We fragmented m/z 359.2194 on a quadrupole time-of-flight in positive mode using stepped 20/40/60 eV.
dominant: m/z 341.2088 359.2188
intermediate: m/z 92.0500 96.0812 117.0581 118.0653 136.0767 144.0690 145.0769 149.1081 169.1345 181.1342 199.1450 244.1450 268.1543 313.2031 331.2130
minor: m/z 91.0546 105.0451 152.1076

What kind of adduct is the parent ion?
[M+H]+
Neutral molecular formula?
C18H26N6O2
Translate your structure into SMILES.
CN(C)C(=O)CC1(O)CCCN(Cc2cn(Cc3cccnc3)nn2)C1
